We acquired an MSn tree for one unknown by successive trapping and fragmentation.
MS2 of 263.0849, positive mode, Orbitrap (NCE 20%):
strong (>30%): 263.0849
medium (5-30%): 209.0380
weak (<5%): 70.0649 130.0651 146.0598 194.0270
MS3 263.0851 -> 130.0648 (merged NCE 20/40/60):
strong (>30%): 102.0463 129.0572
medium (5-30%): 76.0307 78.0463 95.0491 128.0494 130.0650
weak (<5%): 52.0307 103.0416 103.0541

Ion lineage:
C13H15N2O2S+ -(C4H7NO2S)-> C9H8N+
Question: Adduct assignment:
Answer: [M+H]+
Question: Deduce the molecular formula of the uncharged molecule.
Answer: C13H14N2O2S
Question: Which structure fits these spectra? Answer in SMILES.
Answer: O=S(=O)(NCC1CC1)c1ccc2ncccc2c1
